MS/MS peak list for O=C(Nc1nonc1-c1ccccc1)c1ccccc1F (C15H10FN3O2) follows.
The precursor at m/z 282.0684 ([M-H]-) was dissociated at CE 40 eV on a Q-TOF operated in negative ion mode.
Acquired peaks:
75.0237:137 95.0295:568 115.0291:350 143.0243:124 163.0308:999
Collision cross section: 161.1
